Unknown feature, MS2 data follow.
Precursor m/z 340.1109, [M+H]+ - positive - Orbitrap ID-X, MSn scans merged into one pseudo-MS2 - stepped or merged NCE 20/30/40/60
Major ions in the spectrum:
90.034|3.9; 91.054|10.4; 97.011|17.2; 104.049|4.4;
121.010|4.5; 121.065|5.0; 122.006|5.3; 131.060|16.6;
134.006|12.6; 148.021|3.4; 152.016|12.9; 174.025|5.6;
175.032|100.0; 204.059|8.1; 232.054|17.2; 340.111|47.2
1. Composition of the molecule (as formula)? C18H17N3O2S
2. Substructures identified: amide; benzene ring; thiophene
3. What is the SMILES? c1cnc(-c2ccsc2)c(CNC(=O)COc2ccccc2C)n1
